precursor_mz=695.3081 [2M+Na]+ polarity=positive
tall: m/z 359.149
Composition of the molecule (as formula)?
C19H20N4O2
Ion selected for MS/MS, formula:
C38H40N8NaO4+
Major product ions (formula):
359.149 C19H20N4NaO2+
Instrument:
Bruker timsTOF Pro 2
CE:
20 eV
CCS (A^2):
249.2
